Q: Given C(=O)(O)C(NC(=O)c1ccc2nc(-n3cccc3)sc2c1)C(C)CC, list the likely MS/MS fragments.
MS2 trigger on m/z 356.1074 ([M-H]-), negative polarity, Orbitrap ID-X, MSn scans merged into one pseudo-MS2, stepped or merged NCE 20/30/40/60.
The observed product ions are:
**over 30%** 199.032 [C11H7N2S-], 91.030, 150.001
**5 to 30%** 312.116 [C17H18N3OS-], 134.006 [C7H4NS-], 356.105 [C18H18N3O3S-], 57.975, 41.998 [CNO-]
**up to 5%** 172.022, 64.019 [C4H2N-], 149.017 [C7H5N2S-], 148.022, 167.061, 50.003, 198.025, 96.999
